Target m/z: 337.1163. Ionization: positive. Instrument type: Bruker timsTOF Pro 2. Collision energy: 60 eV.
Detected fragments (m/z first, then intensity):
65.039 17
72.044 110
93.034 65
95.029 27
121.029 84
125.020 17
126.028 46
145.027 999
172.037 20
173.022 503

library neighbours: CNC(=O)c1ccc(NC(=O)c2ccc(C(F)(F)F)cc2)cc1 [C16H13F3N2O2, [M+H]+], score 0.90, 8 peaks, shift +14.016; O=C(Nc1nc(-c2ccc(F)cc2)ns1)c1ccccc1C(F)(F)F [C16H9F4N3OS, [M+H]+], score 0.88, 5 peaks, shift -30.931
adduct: [M+H]+
neutral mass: 336.1086
candidate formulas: C17H15F3N2O2 (+1.4 ppm), C15H26ClO2PS (+3.1 ppm), C19H22ClFS (-7.3 ppm); 81 CHNOPSFCl formulas within 10 ppm
formula: C17H15F3N2O2
rdbe: 10
smiles: CN(C)C(=O)c1ccc(NC(=O)c2ccc(C(F)(F)F)cc2)cc1
name: N,N-dimethyl-4-[4-(trifluoromethyl)benzamido]benzamide
